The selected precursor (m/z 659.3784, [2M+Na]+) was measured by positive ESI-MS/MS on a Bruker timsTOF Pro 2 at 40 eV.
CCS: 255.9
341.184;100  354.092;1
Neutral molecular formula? C18H26N2O3. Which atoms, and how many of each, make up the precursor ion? C36H52N4NaO6+.
